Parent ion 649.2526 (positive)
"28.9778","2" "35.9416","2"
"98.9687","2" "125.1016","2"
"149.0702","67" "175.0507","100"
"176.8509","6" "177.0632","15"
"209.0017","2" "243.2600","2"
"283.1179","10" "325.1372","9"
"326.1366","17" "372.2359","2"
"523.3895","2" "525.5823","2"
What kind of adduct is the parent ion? [2M+H]+. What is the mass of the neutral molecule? 324.1222. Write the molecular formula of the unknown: C17H16N4O3. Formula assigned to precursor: C34H33N8O6+. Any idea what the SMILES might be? CC(=O)Nc1ccc(NC(=O)c2ccc3c(c2)[nH]c(=O)n3C)cc1. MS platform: Bruker timsTOF Pro 2. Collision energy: 60 eV. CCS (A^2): 193.6.
